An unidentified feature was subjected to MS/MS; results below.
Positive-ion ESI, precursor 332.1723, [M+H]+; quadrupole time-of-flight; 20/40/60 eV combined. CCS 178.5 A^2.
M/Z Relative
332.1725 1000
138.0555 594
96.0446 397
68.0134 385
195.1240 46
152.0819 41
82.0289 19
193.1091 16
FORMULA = C16H21N5O3
SMILES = c1(C(=O)N2CCN(c3nccc(OC)n3)CC2)c(CC)noc1C
